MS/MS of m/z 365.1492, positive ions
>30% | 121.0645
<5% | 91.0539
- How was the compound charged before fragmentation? [M+H]+
- Formula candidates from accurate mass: C11H18F2N8O4 (0.0 ppm), C19H22F2N2OS (-0.5 ppm), C21H20N2O4 (-1.1 ppm); 46 CHNOPSFCl formulas within 5 ppm
- Provide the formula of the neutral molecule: C21H20N2O4
- Indicative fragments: 121.0645 = methoxybenzyl; 91.0539 = benzyl/tropylium
- Rings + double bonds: 13
- Structural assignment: COc1ccc(Cn2c(=O)n(C(C)C)c(=O)c3oc4ccccc4c32)cc1
- Instrument: Orbitrap ID-X
- Energy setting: NCE 60%
